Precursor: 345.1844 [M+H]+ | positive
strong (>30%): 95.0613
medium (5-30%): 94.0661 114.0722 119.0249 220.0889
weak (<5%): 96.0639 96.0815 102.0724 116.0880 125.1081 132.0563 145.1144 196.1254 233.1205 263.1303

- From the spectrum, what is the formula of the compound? C17H21FN6O
- Which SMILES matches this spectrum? CN(CC1CC(F)CN1Cc1nccn1C)C(=O)c1c[nH]c(C#N)c1
- Instrument: Bruker timsTOF Pro 2
- Energy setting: 40 eV
- CCS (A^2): 180.5
